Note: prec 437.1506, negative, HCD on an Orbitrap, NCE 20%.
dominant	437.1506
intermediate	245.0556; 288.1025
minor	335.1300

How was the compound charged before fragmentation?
[M-H]-
Empirical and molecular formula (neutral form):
C27H22N2O4
Best-matching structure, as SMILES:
COc1ccc(C(=O)NN2C(=O)C3C4c5ccccc5C(C)(c5ccccc54)C3C2=O)cc1
